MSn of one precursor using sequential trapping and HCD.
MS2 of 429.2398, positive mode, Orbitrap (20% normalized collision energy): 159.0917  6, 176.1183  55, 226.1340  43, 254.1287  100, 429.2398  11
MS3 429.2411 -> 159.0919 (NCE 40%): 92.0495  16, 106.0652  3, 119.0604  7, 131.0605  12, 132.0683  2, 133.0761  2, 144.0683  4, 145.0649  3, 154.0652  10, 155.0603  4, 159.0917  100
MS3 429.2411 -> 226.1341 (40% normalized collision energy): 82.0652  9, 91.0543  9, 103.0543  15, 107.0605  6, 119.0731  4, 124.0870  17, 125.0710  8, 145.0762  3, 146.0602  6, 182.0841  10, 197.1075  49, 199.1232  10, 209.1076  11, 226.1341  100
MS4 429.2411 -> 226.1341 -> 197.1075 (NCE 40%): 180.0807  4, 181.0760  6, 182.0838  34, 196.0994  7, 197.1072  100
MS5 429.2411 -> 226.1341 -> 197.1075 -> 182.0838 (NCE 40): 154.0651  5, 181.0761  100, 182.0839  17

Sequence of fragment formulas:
C25H29N6O+ -(C15H18N4O)-> C10H11N2+
C25H29N6O+ -(C11H13N3O)-> C14H16N3+ -(CH3N)-> C13H13N2+ -(CH3)-> C12H10N2+
ADDUCT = [M+H]+
FORMULA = C25H28N6O
SMILES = Cc1cc(C)nc(NC(Cc2ccccc2)C(=O)NCCc2nc3ccccc3n2C)n1
